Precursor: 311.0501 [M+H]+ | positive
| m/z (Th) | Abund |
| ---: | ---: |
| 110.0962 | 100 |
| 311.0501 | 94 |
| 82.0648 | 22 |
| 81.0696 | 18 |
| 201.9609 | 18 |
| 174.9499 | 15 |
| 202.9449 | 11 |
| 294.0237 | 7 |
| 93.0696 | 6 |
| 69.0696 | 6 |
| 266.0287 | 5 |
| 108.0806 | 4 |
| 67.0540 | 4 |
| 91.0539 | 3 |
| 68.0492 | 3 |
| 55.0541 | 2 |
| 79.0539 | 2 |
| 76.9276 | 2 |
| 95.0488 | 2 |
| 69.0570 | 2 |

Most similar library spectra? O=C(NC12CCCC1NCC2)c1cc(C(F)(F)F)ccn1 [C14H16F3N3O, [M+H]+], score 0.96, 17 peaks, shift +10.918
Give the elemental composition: C12H15BrN4O
Fragmentation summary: 294.0237 C12H13BrN3O+; 266.0287 C11H13BrN3+; 201.9609 C5H5BrN3O+; 110.0962 C7H12N+; 93.0696 C7H9+; 82.0648 C5H8N+; 81.0696 C6H9+; 69.0696 C5H9+
Structure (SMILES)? O=C(NC12CCCC1NCC2)c1ncc(Br)cn1
Instrument: Orbitrap ID-X
CE: NCE 20/45/60 merged
